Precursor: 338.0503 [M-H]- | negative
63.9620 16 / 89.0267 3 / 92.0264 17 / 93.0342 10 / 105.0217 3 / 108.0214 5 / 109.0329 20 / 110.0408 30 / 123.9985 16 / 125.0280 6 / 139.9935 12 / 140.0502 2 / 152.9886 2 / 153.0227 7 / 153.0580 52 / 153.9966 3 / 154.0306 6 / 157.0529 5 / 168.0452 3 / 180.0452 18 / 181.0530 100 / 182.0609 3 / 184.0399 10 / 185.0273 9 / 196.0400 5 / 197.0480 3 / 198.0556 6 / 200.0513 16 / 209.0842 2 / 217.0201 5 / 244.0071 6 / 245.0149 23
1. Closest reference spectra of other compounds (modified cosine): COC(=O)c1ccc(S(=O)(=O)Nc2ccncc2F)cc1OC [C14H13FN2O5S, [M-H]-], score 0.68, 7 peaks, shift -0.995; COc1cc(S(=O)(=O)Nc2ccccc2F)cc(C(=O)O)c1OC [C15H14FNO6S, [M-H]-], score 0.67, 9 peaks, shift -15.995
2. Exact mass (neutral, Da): 339.0577
3. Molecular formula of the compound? C15H14FNO5S
4. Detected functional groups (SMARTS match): carboxylic acid; aniline nitrogen; sulfonamide; benzene ring; aryl fluoride
5. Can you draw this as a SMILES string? CCOc1cccc(S(=O)(=O)Nc2ccc(C(=O)O)cc2F)c1
6. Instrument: Orbitrap ID-X
7. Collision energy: 60% (normalized)
